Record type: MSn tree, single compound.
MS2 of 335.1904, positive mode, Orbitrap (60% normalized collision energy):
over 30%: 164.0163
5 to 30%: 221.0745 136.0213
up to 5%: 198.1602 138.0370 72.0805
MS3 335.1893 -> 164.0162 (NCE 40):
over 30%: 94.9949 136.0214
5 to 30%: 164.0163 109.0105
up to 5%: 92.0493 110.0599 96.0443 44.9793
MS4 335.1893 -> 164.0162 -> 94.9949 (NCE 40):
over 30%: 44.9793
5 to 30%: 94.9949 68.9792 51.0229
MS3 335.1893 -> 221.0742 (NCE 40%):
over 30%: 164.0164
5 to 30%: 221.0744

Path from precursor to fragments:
C17H27N4OS+ -(C9H21N3)-> C8H6NOS+
C17H27N4OS+ -(C6H14N2)-> C11H13N2OS+
ADDUCT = [M+H]+
FORMULA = C17H26N4OS
SMILES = N(CCCN1CCN(CC)CC1)C(=O)c1cc2sccc2n1C
NAME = N-[3-(4-ethylpiperazin-1-yl)propyl]-4-methyl-4H-thieno[3,2-b]pyrrole-5-carboxamide
